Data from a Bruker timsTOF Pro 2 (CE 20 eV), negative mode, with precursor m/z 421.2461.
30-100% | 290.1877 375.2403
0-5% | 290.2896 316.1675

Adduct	[M+HCOO]-
Neutral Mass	376.2474
Precursor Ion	C21H33N4O5-
Fragments	375.2403 C20H31N4O3-, 290.1877 C16H24N3O2-
Neutral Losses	CH2O2 (formic acid from the adduct) to 375.2403
Formula	C20H32N4O3
Rdbe	7
Groups	amide, urea, benzene ring
Smiles	C(C)(C)(NC(=O)NCCC)C(=O)NCc1ccc(C(=O)N(C)C(C)C)cc1
